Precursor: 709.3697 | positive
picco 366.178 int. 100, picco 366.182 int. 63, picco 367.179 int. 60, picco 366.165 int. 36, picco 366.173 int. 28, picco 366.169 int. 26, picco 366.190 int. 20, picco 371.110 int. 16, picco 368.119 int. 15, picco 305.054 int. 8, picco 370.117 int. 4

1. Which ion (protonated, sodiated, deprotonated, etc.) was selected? [2M+Na]+
2. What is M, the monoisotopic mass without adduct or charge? 343.1896
3. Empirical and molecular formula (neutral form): C19H25N3O3
4. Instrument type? Bruker timsTOF Pro 2
5. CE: 60 eV
6. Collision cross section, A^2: 257.3
